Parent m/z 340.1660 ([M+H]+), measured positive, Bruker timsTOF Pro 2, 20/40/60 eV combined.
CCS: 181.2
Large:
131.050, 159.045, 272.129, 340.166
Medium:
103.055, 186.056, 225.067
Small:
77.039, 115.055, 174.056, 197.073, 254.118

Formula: C19H21N3O3
Smiles: CC1CC(O)CCN1C(=O)c1oc2ccccc2c1Cn1cccn1
